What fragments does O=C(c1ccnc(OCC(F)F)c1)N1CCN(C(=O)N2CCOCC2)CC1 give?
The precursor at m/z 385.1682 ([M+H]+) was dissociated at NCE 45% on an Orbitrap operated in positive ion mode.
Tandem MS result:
<42.034, 55> <70.029, 726> <87.055, 20> <106.029, 21> <114.055, 911> <122.024, 26> <160.057, 51> <176.052, 136> <186.036, 999> <385.167, 46>
